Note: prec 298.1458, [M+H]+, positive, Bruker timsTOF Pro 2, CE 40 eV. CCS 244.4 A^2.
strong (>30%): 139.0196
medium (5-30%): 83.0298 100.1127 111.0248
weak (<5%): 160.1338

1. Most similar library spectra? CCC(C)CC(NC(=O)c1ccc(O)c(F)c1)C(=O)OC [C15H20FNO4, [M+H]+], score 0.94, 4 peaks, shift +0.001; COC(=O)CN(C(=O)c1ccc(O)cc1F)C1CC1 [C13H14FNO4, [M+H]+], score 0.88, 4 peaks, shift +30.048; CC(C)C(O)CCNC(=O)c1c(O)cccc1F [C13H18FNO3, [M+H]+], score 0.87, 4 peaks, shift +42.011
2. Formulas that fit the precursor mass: C15H20FNO4 (+3.0 ppm), C15H21ClFN3 (-7.7 ppm), C10H23N3O5S (+9.0 ppm); 24 CHNOPSFCl formulas within 10 ppm
3. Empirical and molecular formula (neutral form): C15H20FNO4
4. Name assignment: methyl 2-[1-(3-fluoro-4-hydroxyphenyl)-N-methylformamido]-4-methylpentanoate
5. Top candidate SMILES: COC(=O)C(CC(C)C)N(C)C(=O)c1ccc(O)c(F)c1
